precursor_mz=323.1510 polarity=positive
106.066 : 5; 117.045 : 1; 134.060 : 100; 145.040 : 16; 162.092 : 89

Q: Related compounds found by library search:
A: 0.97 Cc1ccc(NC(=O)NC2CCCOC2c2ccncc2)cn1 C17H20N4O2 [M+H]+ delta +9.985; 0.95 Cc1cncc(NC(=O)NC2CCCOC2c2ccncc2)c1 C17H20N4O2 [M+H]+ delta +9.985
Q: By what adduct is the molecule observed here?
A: [M+H]+
Q: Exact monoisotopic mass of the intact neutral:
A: 322.1430
Q: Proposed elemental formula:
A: C18H18N4O2
Q: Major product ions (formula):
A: 162.092 C10H12NO+, 145.040 C8H5N2O+, 134.060 C8H8NO+
Q: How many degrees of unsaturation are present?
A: 12
Q: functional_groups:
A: amide, benzene ring, pyridine, pyrazole
Q: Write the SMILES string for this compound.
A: O=C(NC1CCCOC1c1ccncc1)c1cccc2cn[nH]c12
Q: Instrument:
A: Bruker timsTOF Pro 2
Q: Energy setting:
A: 40 eV
Q: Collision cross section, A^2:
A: 177.6
